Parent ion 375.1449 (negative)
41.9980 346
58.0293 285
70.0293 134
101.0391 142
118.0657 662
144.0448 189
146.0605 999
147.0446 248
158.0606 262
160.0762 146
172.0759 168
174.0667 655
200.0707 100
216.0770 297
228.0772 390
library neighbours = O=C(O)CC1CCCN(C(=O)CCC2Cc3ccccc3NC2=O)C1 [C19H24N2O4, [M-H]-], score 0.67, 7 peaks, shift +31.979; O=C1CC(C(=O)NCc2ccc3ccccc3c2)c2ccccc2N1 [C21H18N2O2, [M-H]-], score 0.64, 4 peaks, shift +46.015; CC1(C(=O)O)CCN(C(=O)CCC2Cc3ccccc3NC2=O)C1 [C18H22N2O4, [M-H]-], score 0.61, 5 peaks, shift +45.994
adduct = [M-H]-
candidate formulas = C11H21ClF4N8 (+2.1 ppm), C13H30ClN2O6P (-2.2 ppm), C13H30ClFN4OS2 (-3.1 ppm), C21H20N4O3 (-3.6 ppm), C18H30Cl2N2S (+4.0 ppm); 53 CHNOPSFCl formulas within 5 ppm
formula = C21H20N4O3
fragments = 228.0772 C12H10N3O2-; 174.0667 C9H8N3O-; 146.0605 C9H8NO-; 118.0657 C8H8N-; 41.9980 CNO-
smiles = O=C(CCC1Cc2ccccc2NC1=O)Nc1c(-c2ccccc2)[nH][nH]c1=O
instrument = Orbitrap ID-X
collision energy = NCE 45%
